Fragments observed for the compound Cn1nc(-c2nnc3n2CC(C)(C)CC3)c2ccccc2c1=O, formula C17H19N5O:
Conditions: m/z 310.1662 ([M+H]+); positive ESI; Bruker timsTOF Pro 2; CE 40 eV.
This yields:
m/e  Relative  assignment
128.050  41
171.057  62
184.065  43
185.072  72
186.067  69
212.082  254
241.097  422  C12H11N5O+
254.104  408  C13H12N5O+
268.120  275  C14H14N5O+
281.131  51  C15H15N5O+
310.167  1000  C17H20N5O+
